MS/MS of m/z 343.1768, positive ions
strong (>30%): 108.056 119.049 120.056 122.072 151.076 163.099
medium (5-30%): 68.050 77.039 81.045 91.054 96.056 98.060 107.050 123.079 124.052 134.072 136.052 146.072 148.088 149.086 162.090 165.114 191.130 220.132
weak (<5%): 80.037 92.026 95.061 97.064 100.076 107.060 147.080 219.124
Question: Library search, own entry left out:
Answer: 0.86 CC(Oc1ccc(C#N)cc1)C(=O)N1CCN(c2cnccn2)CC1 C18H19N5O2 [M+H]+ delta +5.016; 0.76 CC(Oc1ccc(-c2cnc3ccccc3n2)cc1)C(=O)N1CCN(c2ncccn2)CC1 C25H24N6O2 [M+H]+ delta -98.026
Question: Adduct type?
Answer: [M+H]+
Question: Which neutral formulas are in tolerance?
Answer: C9H24FN8O3P (+0.6 ppm), C17H30Cl2F2 (+0.8 ppm), C18H22N4O3 (+1.0 ppm), C10H26N6O5S (+2.9 ppm), C10H23FN6O6 (+9.4 ppm); 49 CHNOPSFCl formulas within 10 ppm
Question: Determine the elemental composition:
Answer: C18H22N4O3
Question: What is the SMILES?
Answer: COc1ccc(OC(C)C(=O)N2CCN(c3cnccn3)CC2)cc1
Question: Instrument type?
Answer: Bruker timsTOF Pro 2
Question: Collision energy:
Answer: 40 eV
Question: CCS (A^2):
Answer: 171.9
